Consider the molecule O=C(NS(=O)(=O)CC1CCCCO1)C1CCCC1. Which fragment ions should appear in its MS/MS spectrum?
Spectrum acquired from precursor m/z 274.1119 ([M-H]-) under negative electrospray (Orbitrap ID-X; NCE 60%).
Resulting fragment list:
41.9981 ... 100 | 63.9620 ... 7 | 112.0763 ... 40
